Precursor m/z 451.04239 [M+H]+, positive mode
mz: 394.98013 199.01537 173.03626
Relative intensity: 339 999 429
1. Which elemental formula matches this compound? C19H20BrN2O4P
2. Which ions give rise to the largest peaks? 394.98013 C15H13BrN2O4P+
3. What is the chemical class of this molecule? Benzenoids > Benzene and substituted derivatives > Anilides
4. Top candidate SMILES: CCOP(=O)(Cc1ccc(C(=O)Nc2ccc(Br)cc2C#N)cc1)OCC
5. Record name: Ibrolipim
6. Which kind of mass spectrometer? Orbitrap ID-X
7. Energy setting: NCE 30
